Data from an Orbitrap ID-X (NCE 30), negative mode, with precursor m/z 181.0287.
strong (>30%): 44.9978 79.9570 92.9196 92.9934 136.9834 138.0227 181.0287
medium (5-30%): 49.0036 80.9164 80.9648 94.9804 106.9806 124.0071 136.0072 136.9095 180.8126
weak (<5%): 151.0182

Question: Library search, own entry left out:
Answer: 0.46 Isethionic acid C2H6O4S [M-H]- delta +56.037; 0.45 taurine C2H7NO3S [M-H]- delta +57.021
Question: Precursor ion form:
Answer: [M-H]-
Question: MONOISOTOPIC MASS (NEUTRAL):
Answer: 182.0361
Question: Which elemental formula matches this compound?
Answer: C4H10N2O4S
Question: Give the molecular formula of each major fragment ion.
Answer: 138.0227 C3H8NO3S-, 136.0072 C3H6NO3S-, 79.9570 O3S-
